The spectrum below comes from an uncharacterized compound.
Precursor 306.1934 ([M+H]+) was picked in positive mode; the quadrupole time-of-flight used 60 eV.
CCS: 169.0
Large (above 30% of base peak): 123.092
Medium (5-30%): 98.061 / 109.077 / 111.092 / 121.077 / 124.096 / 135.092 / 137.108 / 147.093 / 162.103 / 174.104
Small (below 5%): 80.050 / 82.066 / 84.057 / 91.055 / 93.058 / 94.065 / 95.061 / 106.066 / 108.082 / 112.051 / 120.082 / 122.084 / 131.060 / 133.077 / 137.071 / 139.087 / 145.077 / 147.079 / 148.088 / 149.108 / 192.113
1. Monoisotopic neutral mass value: 305.1852
2. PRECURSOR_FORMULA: C15H24N5O2+
3. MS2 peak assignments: 174.104 C10H12N3+; 162.103 C9H12N3+; 147.093 C9H11N2+; 137.108 C8H13N2+; 123.092 C7H11N2+; 121.077 C7H9N2+; 111.092 C6H11N2+; 109.077 C6H9N2+
4. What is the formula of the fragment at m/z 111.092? C6H11N2+
5. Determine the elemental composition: C15H23N5O2
6. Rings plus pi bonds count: 7
7. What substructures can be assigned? secondary amine, pyrazole
8. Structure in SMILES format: CCc1nc(CNC2CCOC2c2c(C)nn(C)c2C)no1
